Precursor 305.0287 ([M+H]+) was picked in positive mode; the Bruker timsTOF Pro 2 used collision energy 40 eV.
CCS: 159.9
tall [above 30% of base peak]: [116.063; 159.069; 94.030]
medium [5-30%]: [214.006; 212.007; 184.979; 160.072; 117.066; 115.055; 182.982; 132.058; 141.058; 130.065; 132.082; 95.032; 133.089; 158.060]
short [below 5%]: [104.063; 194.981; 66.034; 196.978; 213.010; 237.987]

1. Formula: C14H13BrN2O
2. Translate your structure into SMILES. O=C(c1ccc[nH]1)N1CCc2c(Br)cccc2C1
